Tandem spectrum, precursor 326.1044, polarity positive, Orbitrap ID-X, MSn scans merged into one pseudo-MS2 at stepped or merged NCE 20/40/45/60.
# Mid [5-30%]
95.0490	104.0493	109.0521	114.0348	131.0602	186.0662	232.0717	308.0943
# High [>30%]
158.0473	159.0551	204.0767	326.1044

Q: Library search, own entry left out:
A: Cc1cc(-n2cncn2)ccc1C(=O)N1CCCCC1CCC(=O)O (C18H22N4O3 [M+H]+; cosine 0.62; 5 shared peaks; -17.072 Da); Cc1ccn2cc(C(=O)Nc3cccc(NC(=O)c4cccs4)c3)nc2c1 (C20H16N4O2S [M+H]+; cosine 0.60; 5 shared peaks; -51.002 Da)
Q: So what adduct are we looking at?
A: [M+H]+
Q: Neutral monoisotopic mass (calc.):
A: 325.0975
Q: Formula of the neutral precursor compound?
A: C16H12FN5O2
Q: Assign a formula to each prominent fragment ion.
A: 308.0943 C16H11FN5O+, 186.0662 C10H8N3O+, 104.0493 C7H6N+
Q: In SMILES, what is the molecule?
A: Cc1cc(Oc2cncnc2)cc(C(=O)Nc2ccc(F)cn2)n1
Q: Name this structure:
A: Auglurant
